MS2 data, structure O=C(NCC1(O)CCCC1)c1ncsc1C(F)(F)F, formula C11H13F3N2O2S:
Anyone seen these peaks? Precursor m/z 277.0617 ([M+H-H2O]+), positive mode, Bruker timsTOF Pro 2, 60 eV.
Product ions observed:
{68.995, 6} (CF3+);{74.970, 3};{77.039, 8} (C6H5+);{79.055, 25} (C6H7+);{81.070, 21} (C6H9+);{92.995, 3};{124.967, 55};{136.982, 7} (C5HN2OS+);{151.978, 100} (C4HF3NS+);{152.961, 3};{179.973, 40} (C5HF3NOS+)
